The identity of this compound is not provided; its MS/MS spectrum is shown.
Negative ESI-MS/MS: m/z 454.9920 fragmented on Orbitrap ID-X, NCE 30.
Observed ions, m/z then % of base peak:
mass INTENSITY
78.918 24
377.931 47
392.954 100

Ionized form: [M-H]-
Calculate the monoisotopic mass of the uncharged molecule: 456.0000
Precursor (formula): C17H14BrClFN4O3-
Assign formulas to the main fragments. 392.954 C15H8BrClFN4O-; 78.918 Br-
To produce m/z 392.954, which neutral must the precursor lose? C2H6O2
Which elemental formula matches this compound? C17H15BrClFN4O3
Index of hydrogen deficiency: 11
What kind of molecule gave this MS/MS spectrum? Organoheterocyclic compounds / Benzimidazoles
Top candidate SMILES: Cn1cnc2c(F)c(Nc3ccc(Br)cc3Cl)c(C(=O)NOCCO)cc21
Name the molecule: Selumetinib
